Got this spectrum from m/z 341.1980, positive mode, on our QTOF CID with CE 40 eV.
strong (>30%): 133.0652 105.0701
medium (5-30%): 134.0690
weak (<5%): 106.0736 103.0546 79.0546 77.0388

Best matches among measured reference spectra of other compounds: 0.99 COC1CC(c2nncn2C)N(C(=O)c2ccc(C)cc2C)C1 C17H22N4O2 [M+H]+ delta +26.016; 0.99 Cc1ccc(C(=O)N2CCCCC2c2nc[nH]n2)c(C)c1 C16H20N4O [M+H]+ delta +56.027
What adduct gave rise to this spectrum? [M+H]+
Give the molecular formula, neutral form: C19H24N4O2
Top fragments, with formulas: 133.0652 C9H9O+; 105.0701 C8H9+
Which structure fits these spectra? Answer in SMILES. Cc1cccc(C(=O)N2CCN(Cc3noc(C4CC4)n3)CC2)c1C
